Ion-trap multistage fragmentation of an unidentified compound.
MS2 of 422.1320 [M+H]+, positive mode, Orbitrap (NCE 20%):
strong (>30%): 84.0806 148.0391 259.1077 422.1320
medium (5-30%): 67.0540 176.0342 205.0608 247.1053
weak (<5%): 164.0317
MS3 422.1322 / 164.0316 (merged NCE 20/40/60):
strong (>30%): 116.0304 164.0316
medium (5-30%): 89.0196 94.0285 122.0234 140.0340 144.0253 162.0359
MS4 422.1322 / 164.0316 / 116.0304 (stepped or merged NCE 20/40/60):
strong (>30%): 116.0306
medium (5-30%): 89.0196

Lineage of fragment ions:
C20H19F3N3O4+, minus C14H14N2O3 gives C6H5F3NO+, minus CHFO gives C5H4F2N+
1. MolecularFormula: C20H18F3N3O4
2. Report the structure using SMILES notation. O=C(Cn1c(=O)oc2ccccc21)N1CCC(COc2cccc(C(F)(F)F)n2)C1
